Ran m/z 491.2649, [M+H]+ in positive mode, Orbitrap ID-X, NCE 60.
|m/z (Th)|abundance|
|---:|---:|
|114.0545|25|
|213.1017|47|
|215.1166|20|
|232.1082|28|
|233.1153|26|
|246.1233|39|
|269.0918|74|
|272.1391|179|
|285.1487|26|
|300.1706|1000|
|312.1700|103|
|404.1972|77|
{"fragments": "312.1700 C18H22N3O2+, 300.1706 C17H22N3O2+, 272.1391 C15H18N3O2+", "formula": "C28H34N4O4", "rdbe": "14", "groups": "amide, lactam, aniline nitrogen, benzene ring, piperidine, morpholine", "smiles": "CC(C)c1ccc(NC(=O)CN2C(=O)C3CCCCN3c3ccc(C(=O)N4CCOCC4)cc32)cc1"}
